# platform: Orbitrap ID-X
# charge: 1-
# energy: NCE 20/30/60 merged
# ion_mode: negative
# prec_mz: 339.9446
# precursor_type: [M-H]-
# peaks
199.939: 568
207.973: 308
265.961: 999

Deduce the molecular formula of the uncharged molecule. C12H8ClN3OS3
Functional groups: amide, thioether, benzene ring, thiazole, aryl chloride
Putative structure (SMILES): O=C(CSc1nc2cc(Cl)ccc2s1)Nc1nccs1
